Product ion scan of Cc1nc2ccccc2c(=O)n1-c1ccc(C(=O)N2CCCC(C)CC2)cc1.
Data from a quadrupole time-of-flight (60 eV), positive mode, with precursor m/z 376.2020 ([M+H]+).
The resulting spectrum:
>30%: 257.165	188.145 [C13H18N+]
5-30%: 173.121 [C12H15N+]	236.095 [C15H12N2O+]	376.203 [C23H26N3O2+]	146.061 [C9H8NO+]	146.097 [C10H12N+]	120.082 [C8H10N+]	120.045 [C7H6NO+]	91.055	118.066 [C8H8N+]	158.097 [C11H12N+]	132.082 [C9H10N+]	143.061 [C9H7N2+]
<5%: 172.113 [C12H14N+]	235.087 [C15H11N2O+]	161.074 [C9H9N2O+]	110.097 [C7H12N+]	116.051 [C8H6N+]
